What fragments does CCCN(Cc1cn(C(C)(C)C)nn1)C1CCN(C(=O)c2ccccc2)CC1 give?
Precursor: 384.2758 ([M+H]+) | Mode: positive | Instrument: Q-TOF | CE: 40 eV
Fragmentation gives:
259.180 [31]
247.180 [69]
188.107 [342]
158.061 [38]
134.060 [40]
112.112 [540]
110.097 [66]
108.081 [42]
105.034 [999]
95.073 [63]
94.065 [28]
77.039 [79]
Ion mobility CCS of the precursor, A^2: 204.9
